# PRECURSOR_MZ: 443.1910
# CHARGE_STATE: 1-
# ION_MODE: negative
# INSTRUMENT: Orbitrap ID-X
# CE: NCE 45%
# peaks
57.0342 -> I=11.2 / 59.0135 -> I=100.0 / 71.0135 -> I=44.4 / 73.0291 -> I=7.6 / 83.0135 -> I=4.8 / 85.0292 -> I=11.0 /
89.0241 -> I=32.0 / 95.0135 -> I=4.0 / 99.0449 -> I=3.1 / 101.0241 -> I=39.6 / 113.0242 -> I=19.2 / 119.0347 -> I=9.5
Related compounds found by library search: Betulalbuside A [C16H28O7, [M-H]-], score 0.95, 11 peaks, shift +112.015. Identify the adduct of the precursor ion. [M-H]-. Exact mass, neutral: 444.1995. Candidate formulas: C22H31ClF2N2O3 (-1.9 ppm), C19H31F3O8 (+2.6 ppm), C21H32O10 (-2.9 ppm), C10H28F4N10O3S (-4.5 ppm), C18H32F4N4S2 (-4.9 ppm); 85 CHNOPSFCl formulas within 5 ppm. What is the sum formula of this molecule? C21H32O10. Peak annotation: 101.0241 C4H5O3-; 71.0135 C3H3O2-; 59.0135 C2H3O2-. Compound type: Prenol lipids / Sesquiterpenoids. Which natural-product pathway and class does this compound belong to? Terpenoids; Apocarotenoids; Apocarotenoids(ε-). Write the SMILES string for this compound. CC(C=CC1(O)C2(C)COC1(C)CC(OC1OC(CO)C(O)C(O)C1O)C2)=CC(=O)O. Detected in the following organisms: Juniperus phoenicea.
